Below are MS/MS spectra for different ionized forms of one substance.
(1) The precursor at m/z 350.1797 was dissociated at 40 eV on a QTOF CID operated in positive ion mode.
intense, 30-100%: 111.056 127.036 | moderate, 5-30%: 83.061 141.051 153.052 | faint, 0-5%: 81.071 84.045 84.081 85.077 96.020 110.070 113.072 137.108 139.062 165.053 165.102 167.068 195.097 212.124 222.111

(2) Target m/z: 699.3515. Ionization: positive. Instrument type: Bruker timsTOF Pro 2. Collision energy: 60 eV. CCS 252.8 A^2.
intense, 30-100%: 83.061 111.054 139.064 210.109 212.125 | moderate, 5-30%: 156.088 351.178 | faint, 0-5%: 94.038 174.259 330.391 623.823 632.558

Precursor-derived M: 349.1724 from 350.1797 as [M+H]+; 349.1721 from 699.3515 as [2M+H]+.
formula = C17H21F2N5O
fragments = from the [2M+H]+ precursor, 212.125 C12H16F2N+, 210.109 C12H14F2N+, 156.088 C5H10N5O+
smiles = CC1(Cc2ccc(F)c(F)c2)CCCN1C(=O)c1cn(CCN)nn1
name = 2-(4-{2-[(3,4-difluorophenyl)methyl]-2-methylpyrrolidine-1-carbonyl}-1H-1,2,3-triazol-1-yl)ethan-1-amine
